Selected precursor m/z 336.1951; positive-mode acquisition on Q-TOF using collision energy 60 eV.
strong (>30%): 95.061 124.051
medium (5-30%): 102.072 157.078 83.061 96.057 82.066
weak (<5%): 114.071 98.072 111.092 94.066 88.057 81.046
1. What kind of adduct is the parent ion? [M+H]+
2. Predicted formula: C15H22FN7O
3. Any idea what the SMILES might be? n1(C)ccnc1CN1CC(F)CC1CNC(=O)Nc1ccnn1C
